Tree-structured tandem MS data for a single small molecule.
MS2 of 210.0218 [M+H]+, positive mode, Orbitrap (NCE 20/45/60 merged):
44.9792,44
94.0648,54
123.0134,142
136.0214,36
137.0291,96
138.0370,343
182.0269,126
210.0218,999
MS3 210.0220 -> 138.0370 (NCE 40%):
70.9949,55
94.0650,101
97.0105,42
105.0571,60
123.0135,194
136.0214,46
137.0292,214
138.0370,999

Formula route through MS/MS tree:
C9H8NO3S+ -(C2O3)-> C7H8NS+
1. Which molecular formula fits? C9H7NO3S
2. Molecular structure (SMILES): O=C(O)c1nc(-c2ccco2)sc1C
3. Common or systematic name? 2-(furan-2-yl)-5-methyl-1,3-thiazole-4-carboxylic acid
